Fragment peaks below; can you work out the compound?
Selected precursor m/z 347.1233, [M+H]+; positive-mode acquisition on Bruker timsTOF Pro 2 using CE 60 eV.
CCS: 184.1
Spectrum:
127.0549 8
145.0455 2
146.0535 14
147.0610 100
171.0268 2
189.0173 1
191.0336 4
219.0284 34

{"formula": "C18H19FN2O2S", "smiles": "C1CCC(C(N)=O)CN1C(=O)c1cc(C)c(-c2ccc(F)cc2)s1"}
